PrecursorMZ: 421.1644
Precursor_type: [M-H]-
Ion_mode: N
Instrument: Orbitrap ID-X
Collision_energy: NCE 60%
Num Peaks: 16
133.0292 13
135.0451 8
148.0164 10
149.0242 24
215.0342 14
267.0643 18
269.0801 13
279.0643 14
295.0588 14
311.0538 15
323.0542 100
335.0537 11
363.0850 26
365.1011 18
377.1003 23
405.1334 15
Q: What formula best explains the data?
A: C25H26O6
Q: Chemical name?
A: 6,8-Diprenylorobol
Q: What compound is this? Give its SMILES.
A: CC(C)=CCc1c(O)c(CC=C(C)C)c2occ(-c3ccc(O)c(O)c3)c(=O)c2c1O
